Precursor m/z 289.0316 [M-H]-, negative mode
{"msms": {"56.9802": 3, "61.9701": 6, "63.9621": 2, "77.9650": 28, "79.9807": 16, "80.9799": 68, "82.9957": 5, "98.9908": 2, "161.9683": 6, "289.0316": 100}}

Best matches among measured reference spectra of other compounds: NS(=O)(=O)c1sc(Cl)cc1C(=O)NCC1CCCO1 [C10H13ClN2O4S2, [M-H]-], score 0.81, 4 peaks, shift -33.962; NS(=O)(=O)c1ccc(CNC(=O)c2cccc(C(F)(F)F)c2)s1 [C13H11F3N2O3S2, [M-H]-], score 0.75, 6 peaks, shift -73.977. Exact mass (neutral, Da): 290.0395. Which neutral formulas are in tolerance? C13H10F4OS (+0.1 ppm), C9H10N2O9 (+0.9 ppm), C10H14N2O4S2 (-2.1 ppm), C10H9ClF2N4O2 (+2.3 ppm), C10H8F6O3 (+3.8 ppm); 33 CHNOPSFCl formulas within 5 ppm. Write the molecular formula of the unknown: C10H14N2O4S2. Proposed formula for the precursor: C10H13N2O4S2-. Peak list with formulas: 161.9683 C4H4NO2S2-, 80.9799 C4HS-, 79.9807 H2NO2S-, 77.9650 NO2S-, 61.9701 NOS-. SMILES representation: CC1(NC(=O)c2csc(S(N)(=O)=O)c2)CCOC1. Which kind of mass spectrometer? Orbitrap ID-X, MSn scans merged into one pseudo-MS2. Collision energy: NCE 20/30/40/45/60 merged.
